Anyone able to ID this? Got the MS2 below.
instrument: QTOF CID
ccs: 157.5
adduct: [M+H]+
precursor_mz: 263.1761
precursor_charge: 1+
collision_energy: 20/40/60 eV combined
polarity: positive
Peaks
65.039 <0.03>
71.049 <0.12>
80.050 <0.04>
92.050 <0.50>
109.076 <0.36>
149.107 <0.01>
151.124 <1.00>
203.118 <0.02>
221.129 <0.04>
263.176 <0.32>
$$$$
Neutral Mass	262.1681
Precursor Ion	C15H23N2O2+
Fragments	221.129 C12H17N2O2+; 151.124 C9H15N2+; 109.076 C6H9N2+; 92.050 C6H6N+; 80.050 C5H6N+; 71.049 C4H7O+
Neutral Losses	C3H6 (propene) to 221.129
Formula	C15H22N2O2
Rdbe	6
Groups	amide, pyridine
Smiles	CC(C)N(Cc1ccccn1)C(=O)CC1CCCO1
